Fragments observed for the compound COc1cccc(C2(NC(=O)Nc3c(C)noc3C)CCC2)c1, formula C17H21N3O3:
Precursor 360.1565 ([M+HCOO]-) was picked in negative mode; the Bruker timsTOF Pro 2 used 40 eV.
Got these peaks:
strong [30-100%] | 203.0830, 70.0302
medium [5-30%] | 112.0281, 111.0554, 245.0940, 188.0559
weak [0-5%] | 273.1327, 228.0919
Ion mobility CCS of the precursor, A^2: 185.3
